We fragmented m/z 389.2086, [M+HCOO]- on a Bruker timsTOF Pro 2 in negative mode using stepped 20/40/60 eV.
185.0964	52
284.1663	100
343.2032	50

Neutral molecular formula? C20H28N2O3. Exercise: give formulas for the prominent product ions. 343.2032 C20H27N2O3-, 284.1663 C18H22NO2-, 185.0964 C13H13O-. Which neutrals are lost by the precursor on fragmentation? CH2O2 (formic acid from the adduct) to 343.2032. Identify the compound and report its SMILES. Cc1ccccc1C1(C(=O)N2CCCC(O)(CC(N)=O)C2)CCCC1.
